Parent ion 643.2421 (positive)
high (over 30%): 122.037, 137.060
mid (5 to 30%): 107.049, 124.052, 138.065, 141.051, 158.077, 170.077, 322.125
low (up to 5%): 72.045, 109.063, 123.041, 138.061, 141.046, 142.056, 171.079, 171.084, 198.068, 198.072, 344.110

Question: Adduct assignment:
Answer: [2M+H]+
Question: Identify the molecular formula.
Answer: C17H17F2NO3
Question: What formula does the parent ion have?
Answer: C34H35F4N2O6+
Question: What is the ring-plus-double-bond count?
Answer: 9
Question: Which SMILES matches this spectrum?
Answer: COc1ccccc1OCC(=O)NCCc1cc(F)cc(F)c1
Question: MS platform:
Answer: Bruker timsTOF Pro 2
Question: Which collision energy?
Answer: 60 eV
Question: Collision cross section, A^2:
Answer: 238.4
